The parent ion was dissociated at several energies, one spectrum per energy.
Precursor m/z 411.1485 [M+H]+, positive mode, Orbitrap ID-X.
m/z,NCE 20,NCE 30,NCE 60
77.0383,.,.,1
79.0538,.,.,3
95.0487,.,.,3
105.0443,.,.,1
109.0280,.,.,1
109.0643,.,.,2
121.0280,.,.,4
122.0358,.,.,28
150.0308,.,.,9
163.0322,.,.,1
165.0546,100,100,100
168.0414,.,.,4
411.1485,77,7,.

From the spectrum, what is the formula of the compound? C21H22N4O3S
Inferred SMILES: c1ccsc1-c1ccc(N2CCN(C(=O)c3cccc(OC)c3OC)CC2)nn1
